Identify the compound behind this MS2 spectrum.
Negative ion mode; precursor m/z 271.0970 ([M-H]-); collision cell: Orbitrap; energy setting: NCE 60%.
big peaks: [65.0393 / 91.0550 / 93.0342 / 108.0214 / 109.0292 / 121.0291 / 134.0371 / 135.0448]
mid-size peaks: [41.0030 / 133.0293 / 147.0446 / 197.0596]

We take [M-H]-, so the intact neutral weighs 271.0970 + 1.0073 = 272.1043 Da.
Formula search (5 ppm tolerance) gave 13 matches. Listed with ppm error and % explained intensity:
C11H17ClN4O2 +1.0 ppm, 100%
C10H17N4O3P +1.7 ppm, 100%
C16H16O4 -2.1 ppm, 100%
Coverage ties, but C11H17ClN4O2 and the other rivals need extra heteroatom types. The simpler C16H16O4 is right (-2.1 ppm; RDBE 9).
Interpretation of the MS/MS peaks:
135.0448 C8H7O2-, loss of C8H8O2
134.0371 C8H6O2-, loss of C8H9O2
121.0291 C7H5O2-, loss of C9H10O2
109.0292 C6H5O2-, loss of C10H10O2
108.0214 C6H4O2-, loss of C10H11O2
91.0550 C7H7-, loss of C9H8O4
65.0393 C5H5-, loss of C11H10O4
The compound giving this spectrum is (-)-Vestitol, C16H16O4, SMILES c1c(OC)ccc(C2COc3cc(O)ccc3C2)c1O.
What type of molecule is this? O-methylated isoflavonoids
Typical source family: Fabaceae
